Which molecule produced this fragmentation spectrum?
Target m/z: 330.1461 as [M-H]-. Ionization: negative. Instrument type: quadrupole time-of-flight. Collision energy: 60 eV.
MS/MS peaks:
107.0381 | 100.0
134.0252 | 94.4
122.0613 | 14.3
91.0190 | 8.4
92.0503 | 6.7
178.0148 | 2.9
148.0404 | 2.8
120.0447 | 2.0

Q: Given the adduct [M-H]-, what is the neutral mass? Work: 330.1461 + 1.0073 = 331.1534 Da.
44 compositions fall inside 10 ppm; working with C17H21N3O4 (+0.5 ppm; RDBE 9).
Explained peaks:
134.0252 C7H4NO2-, loss of C10H16N2O2
122.0613 C7H8NO-, loss of C10H12N2O3
107.0381 C6H5NO-, loss of C11H15N2O3
92.0503 C6H6N-, loss of C11H14N2O4
91.0190 C6H3O-, loss of C11H17N3O3
Product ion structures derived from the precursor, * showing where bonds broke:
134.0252 *Nc1ccc(C(=O)O)c(*)c1
122.0613 *Nc1ccc(*)c(OC)c1
It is 2-methoxy-4-[3-(1,3,5-trimethyl-1H-pyrazol-4-yl)propanamido]benzoic acid, C17H21N3O4; SMILES string COc1cc(NC(=O)CCc2c(C)nn(C)c2C)ccc1C(=O)O.
